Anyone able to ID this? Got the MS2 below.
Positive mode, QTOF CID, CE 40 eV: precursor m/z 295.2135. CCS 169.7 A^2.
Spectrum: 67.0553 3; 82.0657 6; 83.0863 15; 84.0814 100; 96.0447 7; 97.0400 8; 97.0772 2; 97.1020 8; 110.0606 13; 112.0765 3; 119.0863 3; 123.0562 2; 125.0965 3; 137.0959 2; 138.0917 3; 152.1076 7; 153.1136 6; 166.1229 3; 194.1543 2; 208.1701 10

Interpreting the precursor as [M+H]+ gives M = 295.2135 - 1.0073, i.e. 294.2062 Da.
Candidates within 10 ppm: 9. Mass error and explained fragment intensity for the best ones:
C8H26N10S -0.1 ppm, 83%
C12H27FN4O3 -1.7 ppm, 70%
C15H26N4O2 +2.2 ppm, 100%
C8H23FN10O +7.4 ppm, 81%
m/z 112.0765 unexplained by C8H26N10S; explained by C15H26N4O2 as C6H10NO+.
Top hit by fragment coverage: C15H26N4O2 [+2.2 ppm, RDBE 5]
Subformula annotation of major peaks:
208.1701 C13H22NO+, loss of C2H5N3O
152.1076 C9H14NO+, loss of C6H13N3O
110.0606 C6H8NO+, loss of C9H19N3O
97.1020 C7H13+, loss of C8H14N4O2
96.0447 C5H6NO+, loss of C10H21N3O
84.0814 C5H10N+, loss of C10H17N3O2; tetrahydropyridinium (piperidine type)
83.0863 C6H11+, loss of C9H16N4O2
Annotated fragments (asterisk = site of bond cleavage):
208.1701 *C1CCN(C(=O)CC(*)CC(C)(C)C)CC1
110.0606 *C(=O)N1CCC(*)CC1
97.1020 *CC(*)CC(C)(C)C
84.0814 *C1CCN(*)CC1
Spectrum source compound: C(=O)(CC(O)CC(C)(C)C)N1CCC(n2ccnn2)CC1, C15H26N4O2.
